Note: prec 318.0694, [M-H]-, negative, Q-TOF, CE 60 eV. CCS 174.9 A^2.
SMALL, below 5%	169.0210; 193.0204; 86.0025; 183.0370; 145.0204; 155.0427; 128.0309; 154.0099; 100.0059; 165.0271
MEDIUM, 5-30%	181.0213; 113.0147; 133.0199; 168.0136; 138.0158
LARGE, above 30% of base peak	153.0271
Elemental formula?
C15H11F2N3O3
Which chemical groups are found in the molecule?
amide, lactam, benzene ring, aryl fluoride
Elucidated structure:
O=C1CN(C(=O)c2ncoc2C2CC2)c2cc(F)c(F)cc2N1
